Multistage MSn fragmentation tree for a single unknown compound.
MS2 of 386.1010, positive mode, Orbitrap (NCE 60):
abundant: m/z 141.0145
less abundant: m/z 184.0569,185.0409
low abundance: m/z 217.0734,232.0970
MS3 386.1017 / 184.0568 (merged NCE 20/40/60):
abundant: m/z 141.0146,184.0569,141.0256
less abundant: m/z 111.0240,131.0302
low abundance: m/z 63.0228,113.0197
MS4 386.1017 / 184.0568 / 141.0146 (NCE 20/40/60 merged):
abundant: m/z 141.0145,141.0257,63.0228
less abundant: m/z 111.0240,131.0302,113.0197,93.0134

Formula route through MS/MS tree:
C18H16F4NO4+, minus C9H8F2O3 gives C9H8F2NO+, minus C2H5N gives C7H3F2O+
- Adduct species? [M+H]+
- Best-fit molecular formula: C18H15F4NO4
- SMILES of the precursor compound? O=C(NCCOCCOC(=O)c1ccc(F)c(F)c1)c1ccc(F)c(F)c1
